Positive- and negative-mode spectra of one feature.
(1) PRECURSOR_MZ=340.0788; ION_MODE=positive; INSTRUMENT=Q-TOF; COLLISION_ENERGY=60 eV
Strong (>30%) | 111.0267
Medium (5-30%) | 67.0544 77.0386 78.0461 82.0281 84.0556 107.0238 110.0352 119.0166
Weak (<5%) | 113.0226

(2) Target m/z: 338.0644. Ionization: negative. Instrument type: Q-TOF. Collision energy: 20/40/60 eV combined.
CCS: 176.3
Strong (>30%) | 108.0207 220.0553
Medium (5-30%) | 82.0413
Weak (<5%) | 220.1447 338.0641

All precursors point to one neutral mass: 339.0715 from 340.0788 as [M+H]+, 339.0717 from 338.0644 as [M-H]-.
{"formula": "C14H17N3O3S2", "fragments": "from the [M-H]- precursor, 220.0553 C10H10N3OS-, 108.0207 C4H2N3O-, 82.0413 C3H4N3-", "smiles": "CC(C(=O)Nc1ccnn1C1CCS(=O)(=O)C1)c1cccs1"}
